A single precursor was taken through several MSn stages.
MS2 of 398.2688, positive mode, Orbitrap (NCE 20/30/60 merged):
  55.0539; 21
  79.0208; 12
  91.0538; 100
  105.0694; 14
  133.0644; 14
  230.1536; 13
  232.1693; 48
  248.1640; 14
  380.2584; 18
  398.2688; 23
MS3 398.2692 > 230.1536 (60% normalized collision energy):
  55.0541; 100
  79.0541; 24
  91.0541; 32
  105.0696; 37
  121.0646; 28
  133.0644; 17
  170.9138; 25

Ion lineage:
C25H36NO3+ -(C10H16O2)-> C15H20NO+
adduct: [M+H-H2O]+
formula: C25H37NO4
class: Benzyl alcohols
name: salmeterol
smiles: OCc1cc(C(O)CNCCCCCCOCCCCc2ccccc2)ccc1O
